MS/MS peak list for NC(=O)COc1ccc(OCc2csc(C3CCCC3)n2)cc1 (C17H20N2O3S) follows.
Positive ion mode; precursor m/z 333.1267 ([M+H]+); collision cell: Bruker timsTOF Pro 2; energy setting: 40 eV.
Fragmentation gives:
70.9954=23 | 96.0810=15 | 98.0064=8 | 125.0302=3 | 132.0814=4 | 133.0885=3 | 166.0693=100 | 168.0682=7
